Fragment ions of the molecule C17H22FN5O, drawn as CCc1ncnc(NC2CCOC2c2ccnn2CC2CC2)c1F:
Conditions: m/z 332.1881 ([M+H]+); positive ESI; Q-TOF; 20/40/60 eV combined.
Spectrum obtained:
(332.189 999) [C17H23FN5O+] (314.178 213) [C17H21FN5+] (302.178 59) [C16H21FN5+]
(278.142 139) [C13H17FN5O+] (260.131 205) [C13H15FN5+] (210.104 92) [C10H13FN3O+]
(191.118 145) [C11H15N2O+] (142.078 105) [C6H9FN3+] (137.071 49) [C7H9N2O+]
(119.061 119) [C7H7N2+] (95.024 80) [C4H3N2O+] (81.045 44)
Ion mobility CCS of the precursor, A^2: 178.6
